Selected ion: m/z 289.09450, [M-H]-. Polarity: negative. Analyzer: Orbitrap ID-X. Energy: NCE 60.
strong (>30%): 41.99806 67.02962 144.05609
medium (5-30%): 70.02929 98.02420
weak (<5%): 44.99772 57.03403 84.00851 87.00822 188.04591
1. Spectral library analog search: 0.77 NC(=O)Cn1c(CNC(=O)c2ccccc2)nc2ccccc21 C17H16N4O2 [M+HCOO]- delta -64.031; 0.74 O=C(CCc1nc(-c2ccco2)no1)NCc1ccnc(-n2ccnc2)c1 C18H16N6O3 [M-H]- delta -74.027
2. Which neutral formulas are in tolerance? C13H20ClFN2S (-0.7 ppm), C13H14N4O4 (+0.9 ppm), C9H18F3N2O3P (+3.7 ppm), C9H21F2N2O2PS (-4.0 ppm), C16H13F3N2 (-4.5 ppm); 19 CHNOPSFCl formulas within 5 ppm
3. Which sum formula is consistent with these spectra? C13H14N4O4
4. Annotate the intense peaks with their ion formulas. 144.05609 C8H6N3-; 98.02420 C4H4NO2-; 70.02929 C3H4NO-; 67.02962 C3H3N2-; 41.99806 CNO-
5. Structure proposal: CC(O)(CNC(=O)c1ccc(-n2ccnc2)nc1)C(=O)O
